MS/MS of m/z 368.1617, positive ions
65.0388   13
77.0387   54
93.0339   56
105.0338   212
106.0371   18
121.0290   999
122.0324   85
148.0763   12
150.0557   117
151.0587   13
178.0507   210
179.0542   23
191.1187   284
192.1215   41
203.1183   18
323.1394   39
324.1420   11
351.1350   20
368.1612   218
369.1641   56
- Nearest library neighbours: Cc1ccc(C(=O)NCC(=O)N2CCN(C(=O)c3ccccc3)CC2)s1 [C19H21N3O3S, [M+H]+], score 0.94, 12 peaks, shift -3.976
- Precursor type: [M+H]+
- What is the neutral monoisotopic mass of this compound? 367.1532
- What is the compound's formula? C20H21N3O4
- Fragmentation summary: 191.1187 C11H15N2O+; 178.0507 C9H8NO3+; 150.0557 C8H8NO2+; 121.0290 C7H5O2+; 105.0338 C7H5O+
- Functional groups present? amide; benzene ring; piperazine
- Structure, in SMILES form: NC(=O)COc1ccccc1C(=O)N1CCN(C(=O)c2ccccc2)CC1
- Which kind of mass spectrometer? Bruker timsTOF Pro 2
- Collision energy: stepped 20/40/60 eV
- Collision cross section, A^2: 190.8
